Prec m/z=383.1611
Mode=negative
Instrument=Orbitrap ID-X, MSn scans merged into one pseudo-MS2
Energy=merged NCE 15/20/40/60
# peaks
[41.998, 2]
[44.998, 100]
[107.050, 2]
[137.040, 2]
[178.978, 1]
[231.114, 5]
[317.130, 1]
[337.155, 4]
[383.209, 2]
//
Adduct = [M+HCOO]-
Neutral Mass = 338.1630
Candidate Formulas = C18H24F2N2S (+0.2 ppm), C20H22N2O3 (-0.4 ppm), C11H24FN6O3P (-0.8 ppm), C14H28Cl2N4O (-3.3 ppm); 21 CHNOPSFCl formulas within 5 ppm
Formula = C20H22N2O3
Fragments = 337.155 C20H21N2O3-; 231.114 C13H15N2O2-
Groups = amide, lactam, benzene ring
Smiles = Cc1ccc(Oc2ccccc2CNC(=O)C2CCNC(=O)C2)cc1
